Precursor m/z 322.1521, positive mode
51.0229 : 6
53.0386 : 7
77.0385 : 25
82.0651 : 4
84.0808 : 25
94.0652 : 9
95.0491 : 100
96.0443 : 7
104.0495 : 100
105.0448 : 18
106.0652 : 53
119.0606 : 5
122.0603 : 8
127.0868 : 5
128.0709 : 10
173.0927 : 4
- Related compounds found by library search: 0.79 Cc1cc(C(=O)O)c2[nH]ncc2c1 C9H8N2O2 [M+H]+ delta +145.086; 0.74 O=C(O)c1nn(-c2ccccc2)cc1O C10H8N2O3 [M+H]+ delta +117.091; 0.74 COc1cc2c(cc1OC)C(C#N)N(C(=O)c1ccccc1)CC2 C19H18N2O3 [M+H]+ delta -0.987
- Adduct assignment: [M+H]+
- Formulas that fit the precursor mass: C15H15N9 (-0.7 ppm), C14H25ClFN3S (+2.0 ppm), C14H19N5O4 (+3.5 ppm), C14H19F4N3O (-5.0 ppm); 15 CHNOPSFCl formulas within 5 ppm
- Which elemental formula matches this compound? C14H19N5O4
- Telltale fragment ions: 77.0385 = phenyl
- Output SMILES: [N-]=[N+]=Nc1ccccc1COC(=O)NCCCCC(N)C(=O)O
- Instrument: Orbitrap ID-X
- CE: stepped or merged NCE 15/20/60
